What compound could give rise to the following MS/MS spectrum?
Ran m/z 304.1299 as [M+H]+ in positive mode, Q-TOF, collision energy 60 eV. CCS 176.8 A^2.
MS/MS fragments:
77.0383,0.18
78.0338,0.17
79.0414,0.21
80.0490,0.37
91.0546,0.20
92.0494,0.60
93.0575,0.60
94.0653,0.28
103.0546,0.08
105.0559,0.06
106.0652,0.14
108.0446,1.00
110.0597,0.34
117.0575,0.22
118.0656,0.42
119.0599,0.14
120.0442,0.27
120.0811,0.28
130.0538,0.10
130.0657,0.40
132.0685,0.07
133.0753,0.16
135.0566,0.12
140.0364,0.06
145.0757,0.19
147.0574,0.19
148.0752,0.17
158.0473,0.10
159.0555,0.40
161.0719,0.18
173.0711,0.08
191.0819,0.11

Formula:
C15H17N3O4
Compute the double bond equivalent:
9
Substructures:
amide, methoxy, pyridine
Translate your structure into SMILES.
COCc1cc(C(=O)NC2CCOC2c2cccnc2)no1
Which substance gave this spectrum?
5-(methoxymethyl)-N-[(2R,3S)-2-(pyridin-3-yl)oxolan-3-yl]-1,2-oxazole-3-carboxamide
